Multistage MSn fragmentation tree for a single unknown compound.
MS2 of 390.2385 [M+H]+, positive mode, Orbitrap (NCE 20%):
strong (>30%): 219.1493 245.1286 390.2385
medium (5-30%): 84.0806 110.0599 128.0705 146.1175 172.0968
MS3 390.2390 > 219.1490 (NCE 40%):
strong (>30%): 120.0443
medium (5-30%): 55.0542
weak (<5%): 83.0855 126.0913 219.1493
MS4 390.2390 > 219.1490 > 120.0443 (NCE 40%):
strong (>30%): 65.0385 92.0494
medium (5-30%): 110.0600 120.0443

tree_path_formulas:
C21H32N3O4+ -(C8H13NO3)-> C13H19N2O+ -(C6H13N)-> C7H6NO+
Top-ranked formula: C21H31N3O4
Candidate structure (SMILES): O=C(Nc1ccc(C(=O)N2CCCCCC2)cc1)N1CCC(OCCO)CC1
